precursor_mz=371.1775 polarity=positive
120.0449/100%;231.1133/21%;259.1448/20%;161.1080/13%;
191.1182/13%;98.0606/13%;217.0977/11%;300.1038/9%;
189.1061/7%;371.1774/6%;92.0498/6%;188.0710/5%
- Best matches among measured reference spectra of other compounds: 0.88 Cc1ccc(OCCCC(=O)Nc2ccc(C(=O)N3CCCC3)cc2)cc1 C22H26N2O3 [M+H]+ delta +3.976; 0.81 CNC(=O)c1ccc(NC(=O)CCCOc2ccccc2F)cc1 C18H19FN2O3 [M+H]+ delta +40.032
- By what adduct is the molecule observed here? [M+H]+
- Formula: C21H23FN2O3
- Neutral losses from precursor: C4H9N (pyrrolidine) to 300.1038
- Structure, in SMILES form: O=C(CCCOc1ccc(F)cc1)Nc1ccc(C(=O)N2CCCC2)cc1
- Which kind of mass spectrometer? Bruker timsTOF Pro 2
- Energy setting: 40 eV
- Collision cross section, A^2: 188.3
